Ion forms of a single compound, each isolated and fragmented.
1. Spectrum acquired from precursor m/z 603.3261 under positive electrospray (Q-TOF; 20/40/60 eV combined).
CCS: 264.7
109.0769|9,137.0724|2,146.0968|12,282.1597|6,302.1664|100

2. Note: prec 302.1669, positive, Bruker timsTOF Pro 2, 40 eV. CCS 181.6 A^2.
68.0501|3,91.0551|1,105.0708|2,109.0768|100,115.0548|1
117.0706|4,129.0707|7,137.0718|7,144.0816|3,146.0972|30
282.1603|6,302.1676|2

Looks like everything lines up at 301.1594 from 603.3261 as [2M+H]+; 301.1596 from 302.1669 as [M+H]+ neutral.
Q: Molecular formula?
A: C17H20FN3O
Q: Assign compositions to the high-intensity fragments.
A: from the [2M+H]+ precursor, 302.1664 C17H21FN3O+; 282.1597 C17H20N3O+; 146.0968 C10H12N+
Q: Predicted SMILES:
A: Cc1n[nH]c(C)c1CC(=O)N1CCC(F)(c2ccccc2)C1
